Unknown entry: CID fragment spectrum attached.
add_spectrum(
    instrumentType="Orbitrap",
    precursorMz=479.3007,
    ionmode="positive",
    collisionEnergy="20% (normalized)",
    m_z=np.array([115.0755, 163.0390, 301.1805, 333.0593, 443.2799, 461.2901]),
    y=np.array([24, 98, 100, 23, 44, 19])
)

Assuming [M+H-H2O]+, subtracting the adduct gives 479.3007 + 17.0033 = 496.3040 Da for the neutral.
For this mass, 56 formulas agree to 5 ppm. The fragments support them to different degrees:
C27H44O8 +0.7 ppm, 78%
C28H40N4O4 -1.9 ppm, 72%
C28H45FO4S +3.5 ppm, 78%
Coverage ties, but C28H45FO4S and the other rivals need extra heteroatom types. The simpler C27H44O8 is right (+0.7 ppm; RDBE 6).
Diagnostic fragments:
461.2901 C27H41O6+, loss of water (H2O)
443.2799 C27H39O5+, loss of two waters (H4O2)
301.1805 C19H25O3+, loss of C8H18O4
115.0755 C6H11O2+, loss of C21H32O5
What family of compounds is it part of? Lipids and lipid-like molecules > Steroids and steroid derivatives > Bile acids, alcohols and derivatives
Everything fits CC(O)(CO)CCC(O)C(C)(O)C1CCC2(O)C3=CC(=O)C4CC(O)C(O)CC4(C)C3CCC12C, a C27H44O8 molecule.
